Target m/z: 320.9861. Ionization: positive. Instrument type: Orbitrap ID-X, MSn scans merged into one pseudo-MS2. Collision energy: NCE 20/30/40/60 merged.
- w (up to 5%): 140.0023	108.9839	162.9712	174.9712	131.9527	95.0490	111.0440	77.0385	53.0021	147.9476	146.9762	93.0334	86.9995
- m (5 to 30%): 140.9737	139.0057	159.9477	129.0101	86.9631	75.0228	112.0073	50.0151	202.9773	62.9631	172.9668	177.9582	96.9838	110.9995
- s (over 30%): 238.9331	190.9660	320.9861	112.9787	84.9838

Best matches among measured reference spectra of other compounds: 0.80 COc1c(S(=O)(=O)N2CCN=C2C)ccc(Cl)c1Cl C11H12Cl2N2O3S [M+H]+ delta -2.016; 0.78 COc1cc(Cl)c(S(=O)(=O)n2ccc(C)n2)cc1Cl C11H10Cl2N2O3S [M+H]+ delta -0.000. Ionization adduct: [M+H]+. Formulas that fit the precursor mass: C11H10Cl2N2O3S (-0.3 ppm), C10H4N6O3S2 (+0.6 ppm), C9H5F5O5S (+3.2 ppm), C9H8F4O4S2 (-3.7 ppm), C8H9N4O4PS2 (-4.6 ppm); 41 CHNOPSFCl formulas within 5 ppm. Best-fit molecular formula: C11H10Cl2N2O3S. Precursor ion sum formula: C11H11Cl2N2O3S+. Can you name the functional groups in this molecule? methoxy; benzene ring; imidazole; aryl chloride. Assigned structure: COc1c(S(=O)(=O)n2cnc(C)c2)ccc(Cl)c1Cl.
